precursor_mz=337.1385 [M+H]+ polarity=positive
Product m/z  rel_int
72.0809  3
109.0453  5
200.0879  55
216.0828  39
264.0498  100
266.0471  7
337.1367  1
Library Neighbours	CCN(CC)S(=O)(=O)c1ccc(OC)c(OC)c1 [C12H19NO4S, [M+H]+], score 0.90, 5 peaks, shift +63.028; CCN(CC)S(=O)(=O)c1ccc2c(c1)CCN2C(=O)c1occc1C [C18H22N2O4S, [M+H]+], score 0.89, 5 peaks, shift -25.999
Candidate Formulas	C17H21FN2O2S (+1.3 ppm), C10H24ClF2N4O2P (+5.6 ppm), C9H20ClF3N6O2 (+7.1 ppm), C9H18ClFN10O (-7.5 ppm); 64 CHNOPSFCl formulas within 10 ppm
Formula	C17H21FN2O2S
Fragments	264.0498 C13H11FNO2S+; 200.0879 C13H11FN+; 109.0453 C7H6F+; 72.0809 C4H10N+
Diagnostic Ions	109.0453 = fluorobenzyl
Groups	aniline nitrogen, sulfonamide, benzene ring, aryl fluoride
Name	N,N-diethyl-4-{[(2-fluorophenyl)methyl]amino}benzene-1-sulfonamide
Smiles	CCN(CC)S(=O)(=O)c1ccc(NCc2ccccc2F)cc1
Instrument	Bruker timsTOF Pro 2
Collision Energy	20 eV
Ccs	179.5
